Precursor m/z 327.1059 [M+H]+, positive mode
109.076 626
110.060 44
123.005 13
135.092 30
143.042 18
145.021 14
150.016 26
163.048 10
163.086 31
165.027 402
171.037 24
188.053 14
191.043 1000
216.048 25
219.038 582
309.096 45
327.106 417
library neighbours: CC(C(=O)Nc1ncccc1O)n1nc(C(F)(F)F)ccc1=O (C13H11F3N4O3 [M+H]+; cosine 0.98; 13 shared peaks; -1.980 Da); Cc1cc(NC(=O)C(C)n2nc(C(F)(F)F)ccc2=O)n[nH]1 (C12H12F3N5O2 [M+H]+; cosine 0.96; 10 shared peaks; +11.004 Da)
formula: C14H13F3N4O2
smiles: Cc1ccc(NC(=O)C(C)n2nc(C(F)(F)F)ccc2=O)nc1
instrument: Orbitrap ID-X
collision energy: stepped or merged NCE 20/30/60
